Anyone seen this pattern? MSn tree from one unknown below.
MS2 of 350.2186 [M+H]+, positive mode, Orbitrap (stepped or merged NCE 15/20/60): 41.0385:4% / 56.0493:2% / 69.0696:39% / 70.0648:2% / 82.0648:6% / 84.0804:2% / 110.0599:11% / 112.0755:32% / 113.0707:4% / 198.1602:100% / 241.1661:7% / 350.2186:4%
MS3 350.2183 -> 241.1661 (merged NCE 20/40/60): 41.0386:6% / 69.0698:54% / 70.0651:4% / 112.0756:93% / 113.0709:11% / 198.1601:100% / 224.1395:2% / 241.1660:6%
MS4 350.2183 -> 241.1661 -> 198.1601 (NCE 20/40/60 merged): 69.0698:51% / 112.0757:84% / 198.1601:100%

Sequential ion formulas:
C17H28N5O3+ -(C6H7NO)-> C11H21N4O2+ -(CHNO)-> C10H20N3O+
FORMULA	C17H27N5O3
SMILES	CCc1ncc(CNC(=O)N2CCN(C(=O)N3CCCCC3)CC2)o1
NAME	N-[(2-ethyl-1,3-oxazol-5-yl)methyl]-4-(piperidine-1-carbonyl)piperazine-1-carboxamide
